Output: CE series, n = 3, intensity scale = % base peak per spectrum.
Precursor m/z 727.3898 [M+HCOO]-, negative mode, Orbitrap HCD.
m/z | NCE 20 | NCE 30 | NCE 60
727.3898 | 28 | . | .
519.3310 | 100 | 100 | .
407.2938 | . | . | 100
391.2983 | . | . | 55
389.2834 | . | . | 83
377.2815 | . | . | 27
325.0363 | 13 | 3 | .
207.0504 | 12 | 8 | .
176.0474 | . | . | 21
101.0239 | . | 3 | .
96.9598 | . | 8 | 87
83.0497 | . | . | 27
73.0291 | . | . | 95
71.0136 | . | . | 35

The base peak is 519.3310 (C30H47O7-) when the collision energy is low and 407.2938 (C28H39O2-) when it is high.
1. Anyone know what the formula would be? C36H58O12
2. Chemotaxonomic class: Lipids and lipid-like molecules > Prenol lipids > Triterpenoids
3. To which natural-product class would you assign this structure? Terpenoids / Triterpenoids
4. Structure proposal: CC1(C)CCC2(C(=O)OC3OC(CO)C(O)C(O)C3O)CCC3(C)C(=CCC4C5(C)CC(O)C(O)C(C)(CO)C5C(O)CC43C)C2C1O
5. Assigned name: Combreglucoside
6. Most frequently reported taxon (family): Combretaceae
